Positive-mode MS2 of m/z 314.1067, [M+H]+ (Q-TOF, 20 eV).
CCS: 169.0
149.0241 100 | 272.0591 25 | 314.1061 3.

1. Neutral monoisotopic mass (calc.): 313.0984
2. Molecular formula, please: C14H19NO5S
3. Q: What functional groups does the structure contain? carboxylic acid, amide, sulfone, benzene ring
4. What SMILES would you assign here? c1cc(C(=O)O)ccc1C(=O)N(CCS(C)(=O)=O)C(C)C
